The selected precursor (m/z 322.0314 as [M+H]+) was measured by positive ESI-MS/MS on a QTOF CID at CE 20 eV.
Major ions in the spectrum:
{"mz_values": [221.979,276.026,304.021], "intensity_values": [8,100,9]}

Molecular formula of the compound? C12H13ClFNO4S. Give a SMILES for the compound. O=C(O)C1CCCN(S(=O)(=O)c2cc(F)cc(Cl)c2)C1. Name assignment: (3S)-1-(3-chloro-5-fluorobenzenesulfonyl)piperidine-3-carboxylic acid.
